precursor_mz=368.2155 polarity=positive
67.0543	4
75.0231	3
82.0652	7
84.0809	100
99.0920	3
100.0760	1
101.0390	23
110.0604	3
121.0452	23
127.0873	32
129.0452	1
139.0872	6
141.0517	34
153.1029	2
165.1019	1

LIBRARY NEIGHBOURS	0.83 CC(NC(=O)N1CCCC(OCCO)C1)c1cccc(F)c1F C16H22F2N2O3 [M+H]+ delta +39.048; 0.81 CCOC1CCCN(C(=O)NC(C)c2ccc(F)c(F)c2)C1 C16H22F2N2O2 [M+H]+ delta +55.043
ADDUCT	[M+H]+
CANDIDATE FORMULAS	C19H27F2N3O2 (+3.0 ppm), C15H34N3O3PS (+6.5 ppm), C18H35ClFNOS (-8.1 ppm); 36 CHNOPSFCl formulas within 10 ppm
FORMULA	C19H27F2N3O2
DIAGNOSTIC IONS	84.0809 = tetrahydropyridinium (piperidine type)
SMILES	CC(NC(=O)N1CCCC(NC2CCOCC2)C1)c1ccc(F)cc1F
INSTRUMENT	Bruker timsTOF Pro 2
COLLISION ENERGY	60 eV
CCS	184.7
